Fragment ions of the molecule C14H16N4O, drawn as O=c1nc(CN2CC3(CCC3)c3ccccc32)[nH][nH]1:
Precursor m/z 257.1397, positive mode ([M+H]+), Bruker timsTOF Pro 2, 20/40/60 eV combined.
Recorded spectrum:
77.0397 <3> "C6H5+"
103.0549 <4> "C8H7+"
130.0660 <100> "C9H8N+"
143.0737 <2> "C10H9N+"
144.0815 <6> "C10H10N+"
158.0973 <4> "C11H12N+"
159.1051 <14> "C11H13N+"
172.1130 <5> "C12H14N+"
229.1097 <5> "C12H13N4O+"
257.1404 <39> "C14H17N4O+"
